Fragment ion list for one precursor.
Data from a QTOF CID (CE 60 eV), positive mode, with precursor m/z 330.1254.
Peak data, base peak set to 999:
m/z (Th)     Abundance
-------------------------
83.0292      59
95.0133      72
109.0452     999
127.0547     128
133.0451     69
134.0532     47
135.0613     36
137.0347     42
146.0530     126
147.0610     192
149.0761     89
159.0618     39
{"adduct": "[M+H]+", "neutral_mass": "329.1176", "precursor_ion": "C17H17FN3O3+", "fragments": "149.0761 C10H10F+, 147.0610 C10H8F+, 146.0530 C10H7F+, 137.0347 C6H5N2O2+, 134.0532 C9H7F+, 133.0451 C9H6F+, 127.0547 C10H7+, 109.0452 C7H6F+", "diagnostic_ions": "109.0452 = fluorobenzyl", "formula": "C17H16FN3O3", "rdbe": "11", "groups": "alcohol, tertiary amine, benzene ring, pyrrolidine, furan, aryl fluoride", "smiles": "OC1CC(c2ccc(F)cc2)N(Cc2nnc(-c3ccco3)o2)C1"}
